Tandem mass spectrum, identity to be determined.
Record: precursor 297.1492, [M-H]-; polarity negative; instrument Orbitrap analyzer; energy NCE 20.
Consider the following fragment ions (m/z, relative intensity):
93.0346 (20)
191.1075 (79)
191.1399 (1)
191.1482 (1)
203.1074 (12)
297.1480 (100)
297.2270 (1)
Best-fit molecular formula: C19H22O3
What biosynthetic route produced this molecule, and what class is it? Shikimates and Phenylpropanoids / Diarylheptanoids
Annotated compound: Acerogenin G
In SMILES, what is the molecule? O=C(CCCCc1ccc(O)cc1)CCc1ccc(O)cc1
Reported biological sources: Parthenocissus tricuspidata, Curcuma kwangsiensis, Acer maximowiczianum
